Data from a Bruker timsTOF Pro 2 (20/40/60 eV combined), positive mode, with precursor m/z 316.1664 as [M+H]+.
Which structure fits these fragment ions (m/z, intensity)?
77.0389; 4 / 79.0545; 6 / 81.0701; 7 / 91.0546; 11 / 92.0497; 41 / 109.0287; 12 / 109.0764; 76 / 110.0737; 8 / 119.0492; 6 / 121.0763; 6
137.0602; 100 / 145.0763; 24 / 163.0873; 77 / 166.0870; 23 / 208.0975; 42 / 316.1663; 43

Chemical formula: C17H21N3O3. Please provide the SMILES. N(C(=O)CCNC(=O)c1occc1C(C)C)c1cccc(C)n1.
